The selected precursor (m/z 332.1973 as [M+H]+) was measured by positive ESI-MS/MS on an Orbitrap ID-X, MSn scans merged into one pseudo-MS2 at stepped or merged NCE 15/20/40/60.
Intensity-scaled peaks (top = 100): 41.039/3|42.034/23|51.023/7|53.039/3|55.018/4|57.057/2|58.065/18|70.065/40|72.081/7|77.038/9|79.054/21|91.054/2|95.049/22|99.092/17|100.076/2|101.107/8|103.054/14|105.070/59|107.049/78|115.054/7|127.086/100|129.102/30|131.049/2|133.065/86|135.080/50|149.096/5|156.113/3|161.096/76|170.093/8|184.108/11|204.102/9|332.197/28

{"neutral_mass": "331.1896", "candidate_formulas": "C18H25N3O3 (+1.3 ppm), C15H26FN3O4 (-2.1 ppm), C13H26ClN7O (+3.9 ppm); 13 CHNOPSFCl formulas within 5 ppm", "formula": "C18H25N3O3", "groups": "lactam, urea, benzene ring, piperazine", "name": "N-[(1R,2S)-2-(4-ethoxyphenyl)cyclopropyl]-3,4-dimethyl-5-oxopiperazine-1-carboxamide", "smiles": "C1C(=O)N(C)C(C)CN1C(=O)NC1CC1c1ccc(OCC)cc1"}
